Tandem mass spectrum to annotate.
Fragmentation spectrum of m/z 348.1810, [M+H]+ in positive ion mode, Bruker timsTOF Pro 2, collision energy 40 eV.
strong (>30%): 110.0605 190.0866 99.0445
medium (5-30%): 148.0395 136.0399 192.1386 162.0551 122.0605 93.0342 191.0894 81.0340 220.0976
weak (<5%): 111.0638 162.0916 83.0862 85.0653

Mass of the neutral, [M+H]+ basis: 348.1810 - 1.0073 = 347.1737 Da
Elemental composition C19H25NO5 (+1.3 ppm, RDBE 8), picked from 41 formulas within 10 ppm.
Observed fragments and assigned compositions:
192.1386 C12H18NO+, loss of C7H8O4
190.0866 C11H12NO2+, loss of C8H14O3
162.0551 C9H8NO2+, loss of C10H18O3
148.0395 C8H6NO2+, loss of C11H20O3
136.0399 C7H6NO2+, loss of C12H20O3
122.0605 C7H8NO+, loss of C12H18O4
110.0605 C6H8NO+, loss of C13H18O4
99.0445 C5H7O2+, loss of C14H19NO3
93.0342 C6H5O+, loss of C13H21NO4
Suggested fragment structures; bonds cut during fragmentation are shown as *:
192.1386 *Nc1cccc(OC2CCCCC2)c1
136.0399 *Oc1cccc(NC(*)=O)c1
122.0605 *C(=O)Nc1cccc(*)c1
110.0605 *Nc1cccc(O*)c1
Taken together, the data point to C1CCCC(Oc2cccc(NC(=O)C3(C(=O)O)CCOCC3)c2)C1 (C19H25NO5).
